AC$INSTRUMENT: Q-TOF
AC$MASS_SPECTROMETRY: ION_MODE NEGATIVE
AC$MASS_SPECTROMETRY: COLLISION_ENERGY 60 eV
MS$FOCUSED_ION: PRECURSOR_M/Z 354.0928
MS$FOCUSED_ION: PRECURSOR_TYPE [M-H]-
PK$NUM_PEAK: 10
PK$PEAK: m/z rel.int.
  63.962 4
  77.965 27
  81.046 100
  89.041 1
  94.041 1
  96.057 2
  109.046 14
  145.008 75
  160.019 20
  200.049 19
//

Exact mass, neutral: 355.1002
MolecularFormula: C15H18FN3O4S
Fragment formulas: 200.049 C7H10N3O2S-, 145.008 C4H5N2O2S-, 109.046 C7H6F-, 81.046 C4H5N2-, 77.965 NO2S-
Structural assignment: CCC(Cc1ccc(F)cc1)NS(=O)(=O)c1c(C(=O)O)cnn1C
